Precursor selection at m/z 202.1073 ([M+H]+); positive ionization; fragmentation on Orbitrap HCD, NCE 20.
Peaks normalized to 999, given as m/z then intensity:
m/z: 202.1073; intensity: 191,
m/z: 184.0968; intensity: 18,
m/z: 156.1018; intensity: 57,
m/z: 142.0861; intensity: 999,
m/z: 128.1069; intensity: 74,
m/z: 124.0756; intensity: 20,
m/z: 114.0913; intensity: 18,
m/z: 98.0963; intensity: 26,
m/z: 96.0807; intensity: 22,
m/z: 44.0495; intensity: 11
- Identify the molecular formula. C9H15NO4
- Inferred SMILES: COC1CCCCN(CC(=O)O)C1=O
